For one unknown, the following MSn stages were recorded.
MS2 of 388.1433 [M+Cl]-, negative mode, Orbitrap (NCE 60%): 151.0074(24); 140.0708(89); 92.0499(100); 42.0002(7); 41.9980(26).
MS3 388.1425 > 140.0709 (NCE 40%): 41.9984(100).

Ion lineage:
C20H23ClN3O3- -(C13H13ClN2O)-> C7H10NO2-
So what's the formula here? C20H23N3O3
Q: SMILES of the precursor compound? O=C(Nc1ccccc1)NC1CCCC(OC(=O)Nc2ccccc2)C1
